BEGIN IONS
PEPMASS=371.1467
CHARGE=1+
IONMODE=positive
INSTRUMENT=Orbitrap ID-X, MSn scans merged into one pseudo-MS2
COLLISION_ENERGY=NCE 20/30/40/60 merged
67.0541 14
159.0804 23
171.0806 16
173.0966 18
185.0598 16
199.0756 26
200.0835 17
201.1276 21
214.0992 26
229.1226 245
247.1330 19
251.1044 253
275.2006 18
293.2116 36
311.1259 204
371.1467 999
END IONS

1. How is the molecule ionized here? [M+Na]+
2. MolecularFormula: C19H24O6
3. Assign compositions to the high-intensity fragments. 311.1259 C17H20NaO4+, 251.1044 C15H16NaO2+, 229.1226 C15H17O2+
4. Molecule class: Lipids and lipid-like molecules > Prenol lipids > Sesquiterpenoids
5. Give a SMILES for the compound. CC(=O)OC1CCC(C)C2(C)C(OC(C)=O)c3c(C)coc3C(=O)C12
